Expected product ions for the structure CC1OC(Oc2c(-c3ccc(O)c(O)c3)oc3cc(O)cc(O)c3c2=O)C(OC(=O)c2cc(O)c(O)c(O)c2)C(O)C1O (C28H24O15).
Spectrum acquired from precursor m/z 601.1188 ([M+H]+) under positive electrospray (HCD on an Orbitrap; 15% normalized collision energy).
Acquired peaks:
Minor (<5%)	221.0443
Moderate (5-30%)	153.0184, 207.0290, 219.0656, 263.0550, 303.0505
Major (>30%)	281.0661, 299.0767
